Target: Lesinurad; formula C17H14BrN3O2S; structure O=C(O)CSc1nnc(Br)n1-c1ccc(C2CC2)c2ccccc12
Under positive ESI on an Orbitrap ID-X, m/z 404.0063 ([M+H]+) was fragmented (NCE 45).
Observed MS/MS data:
high (over 30%): 105.9284,132.9393,167.0853,221.1073 | mid (5 to 30%): 207.0915,220.0994,225.0605,278.0748
